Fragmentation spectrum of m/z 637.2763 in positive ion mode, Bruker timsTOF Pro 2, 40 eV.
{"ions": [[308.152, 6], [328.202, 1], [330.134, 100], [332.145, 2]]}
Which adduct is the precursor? [2M+Na]+. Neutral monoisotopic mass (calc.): 307.1433. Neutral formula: C17H17N5O.
